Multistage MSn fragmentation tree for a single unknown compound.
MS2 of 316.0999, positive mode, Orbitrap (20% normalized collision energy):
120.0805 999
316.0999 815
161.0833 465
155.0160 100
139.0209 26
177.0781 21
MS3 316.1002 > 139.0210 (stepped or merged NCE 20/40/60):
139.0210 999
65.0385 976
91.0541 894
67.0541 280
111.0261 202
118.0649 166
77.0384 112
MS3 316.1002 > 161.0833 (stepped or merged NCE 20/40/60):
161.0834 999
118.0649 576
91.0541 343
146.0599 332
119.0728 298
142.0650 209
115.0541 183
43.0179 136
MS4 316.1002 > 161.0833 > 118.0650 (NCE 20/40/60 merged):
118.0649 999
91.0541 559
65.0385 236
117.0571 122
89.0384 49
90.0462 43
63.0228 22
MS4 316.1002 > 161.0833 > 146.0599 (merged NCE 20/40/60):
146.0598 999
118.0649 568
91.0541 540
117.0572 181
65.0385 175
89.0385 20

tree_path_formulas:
C17H18NO3S+ -(C10H11NO2)-> C7H7OS+
C17H18NO3S+ -(C7H7O2S)-> C10H11NO+ -(C2H3O)-> C8H8N+
C17H18NO3S+ -(C7H7O2S)-> C10H11NO+ -(CH3)-> C9H8NO+
Question: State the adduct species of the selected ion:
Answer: [M+H]+
Question: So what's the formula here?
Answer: C17H17NO3S
Question: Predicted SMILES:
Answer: Cc1ccc(S(=O)(=O)CC(=O)N2CCc3ccccc32)cc1
